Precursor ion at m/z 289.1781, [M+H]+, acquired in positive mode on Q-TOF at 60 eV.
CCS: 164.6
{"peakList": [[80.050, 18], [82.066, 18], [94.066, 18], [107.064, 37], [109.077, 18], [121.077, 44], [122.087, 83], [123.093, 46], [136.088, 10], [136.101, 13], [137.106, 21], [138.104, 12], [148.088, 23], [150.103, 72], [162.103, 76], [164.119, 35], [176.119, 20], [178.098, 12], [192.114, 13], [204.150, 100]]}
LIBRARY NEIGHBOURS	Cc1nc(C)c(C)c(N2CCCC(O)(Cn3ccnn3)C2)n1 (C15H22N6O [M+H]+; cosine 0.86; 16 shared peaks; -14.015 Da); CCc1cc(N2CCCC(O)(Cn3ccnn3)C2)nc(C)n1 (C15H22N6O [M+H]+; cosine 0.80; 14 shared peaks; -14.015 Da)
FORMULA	C14H20N6O
SMILES	Cc1nc(C)c(C)c(N2CCC(O)(Cn3ccnn3)C2)n1
